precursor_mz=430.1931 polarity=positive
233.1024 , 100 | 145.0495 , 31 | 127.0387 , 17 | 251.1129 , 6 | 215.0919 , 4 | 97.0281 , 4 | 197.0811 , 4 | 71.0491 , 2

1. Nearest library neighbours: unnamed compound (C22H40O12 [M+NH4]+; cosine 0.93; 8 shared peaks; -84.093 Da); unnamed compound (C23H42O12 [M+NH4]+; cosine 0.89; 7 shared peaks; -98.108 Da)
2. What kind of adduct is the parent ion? [M+NH4]+
3. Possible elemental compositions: C27H25O2P (+0.1 ppm), C18H31ClFO5P (+2.7 ppm), C18H34ClO4PS (-2.7 ppm), C16H28O12 (+2.9 ppm), C16H27F3N4OS2 (+3.5 ppm); 74 CHNOPSFCl formulas within 5 ppm
4. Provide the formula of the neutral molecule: C16H28O12
5. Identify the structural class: Carbohydrates and carbohydrate conjugates
6. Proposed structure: CC(C)C(=O)OC1C(O)C(CO)OC(OC2OC(CO)C(O)C(O)C2O)C1O
7. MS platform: Orbitrap ID-X
8. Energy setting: NCE 15%
